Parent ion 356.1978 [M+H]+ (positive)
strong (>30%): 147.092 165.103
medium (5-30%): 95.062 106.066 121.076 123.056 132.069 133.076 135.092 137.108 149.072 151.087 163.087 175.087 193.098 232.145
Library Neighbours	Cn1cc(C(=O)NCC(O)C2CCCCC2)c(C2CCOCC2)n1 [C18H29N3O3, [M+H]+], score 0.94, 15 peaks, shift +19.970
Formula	C20H25N3O3
Precursor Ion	C20H26N3O3+
Smiles	CC1COc2ccccc2CN1C(=O)c1cn(C)nc1C1CCOCC1
Instrument	Bruker timsTOF Pro 2
Collision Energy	40 eV
Ccs	178.7
